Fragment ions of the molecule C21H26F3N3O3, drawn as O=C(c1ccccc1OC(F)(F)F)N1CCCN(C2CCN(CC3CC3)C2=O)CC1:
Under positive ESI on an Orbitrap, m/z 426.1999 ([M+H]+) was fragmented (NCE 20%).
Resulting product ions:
  426.200 / 999 C21H27F3N3O3+
  315.132 / 207 C15H18F3N2O2+
  246.074 / 98 C11H11F3NO2+
  195.149 / 28 C11H19N2O+
  174.091 / 48 C11H12NO+
  84.080 / 33 C5H10N+
